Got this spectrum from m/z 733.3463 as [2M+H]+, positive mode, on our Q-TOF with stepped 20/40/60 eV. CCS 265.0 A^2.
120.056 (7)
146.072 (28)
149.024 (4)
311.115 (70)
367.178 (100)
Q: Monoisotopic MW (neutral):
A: 366.1692
Q: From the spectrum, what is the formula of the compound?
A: C20H22N4O3
Q: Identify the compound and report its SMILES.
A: CC(NC(=O)c1cccc(C(=O)OC(C)(C)C)c1)c1nnc2ccccn12
